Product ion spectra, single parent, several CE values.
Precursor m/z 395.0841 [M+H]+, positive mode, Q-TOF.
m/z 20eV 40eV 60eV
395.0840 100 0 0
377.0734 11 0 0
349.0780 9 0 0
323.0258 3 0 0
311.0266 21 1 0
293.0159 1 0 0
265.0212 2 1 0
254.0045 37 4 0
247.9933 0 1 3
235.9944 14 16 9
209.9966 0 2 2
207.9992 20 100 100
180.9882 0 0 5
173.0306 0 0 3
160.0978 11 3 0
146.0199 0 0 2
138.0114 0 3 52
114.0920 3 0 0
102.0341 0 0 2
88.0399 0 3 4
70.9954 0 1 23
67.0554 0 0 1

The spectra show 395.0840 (C18H20ClN2O4S+) as the strongest signal at low energy, with 207.9992 (C10H7ClNS+) taking its place at high energy.
Question: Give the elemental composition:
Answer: C18H19ClN2O4S
Question: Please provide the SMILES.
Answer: O=C(O)CN(C(=O)Cc1csc(-c2ccccc2Cl)n1)C1CCOCC1
